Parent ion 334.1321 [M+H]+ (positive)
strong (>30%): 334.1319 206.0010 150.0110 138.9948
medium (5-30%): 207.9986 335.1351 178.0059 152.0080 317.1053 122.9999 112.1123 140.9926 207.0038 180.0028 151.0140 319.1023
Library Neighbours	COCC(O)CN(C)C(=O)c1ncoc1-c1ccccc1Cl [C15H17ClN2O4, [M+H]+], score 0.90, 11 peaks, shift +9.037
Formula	C17H20ClN3O2
Fragments	206.0010 C10H5ClNO2+, 178.0059 C9H5ClNO+, 150.0110 C8H5ClN+
Smiles	CC(N)C1CCCN(C(=O)c2ncoc2-c2ccccc2Cl)C1
Instrument	Bruker timsTOF Pro 2
Collision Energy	stepped 20/40/60 eV
Ccs	171.1
